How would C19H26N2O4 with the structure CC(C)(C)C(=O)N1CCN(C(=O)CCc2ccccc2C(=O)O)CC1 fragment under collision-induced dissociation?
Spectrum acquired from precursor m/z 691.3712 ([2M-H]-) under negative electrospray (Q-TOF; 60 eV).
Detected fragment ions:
MAJOR (above 30% of base peak): 345.181 / 169.135 / 131.050
MODERATE (5-30%): 327.170 / 174.092 / 100.076
MINOR (below 5%): 301.192 / 126.092 / 103.054
